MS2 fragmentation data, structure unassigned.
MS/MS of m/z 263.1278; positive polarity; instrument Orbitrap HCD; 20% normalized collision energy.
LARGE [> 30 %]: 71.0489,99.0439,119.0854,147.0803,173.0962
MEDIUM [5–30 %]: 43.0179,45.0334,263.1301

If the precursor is [M+H-H2O]+, then M = 263.1278 + 17.0033 = 280.1311 Da.
Considering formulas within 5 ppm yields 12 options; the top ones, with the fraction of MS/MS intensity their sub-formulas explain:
C15H20O5 +0.1 ppm, 100%
C10H21ClN4O3 +3.1 ppm, 49%
C9H21N4O4P +3.7 ppm, 100%
C12H21FO6 -4.0 ppm, 35%
Candidate C15H20O5 preferred (+0.1 ppm, RDBE 6); candidates such as C9H21N4O4P achieve the same coverage only with more heteroatom kinds.
Explained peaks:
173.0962 C12H13O+, loss of C3H6O3
147.0803 C10H11O+, loss of C5H8O3
119.0854 C9H11+, loss of C6H8O4
99.0439 C5H7O2+, loss of C10H12O2
71.0489 C4H7O+, loss of C11H12O3
So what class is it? Prenol lipids / Sesquiterpenoids
Best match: C=C(CO)C12OC1C1(C)C(=CC2=O)C(O)C(O)CC1C [C15H20O5]
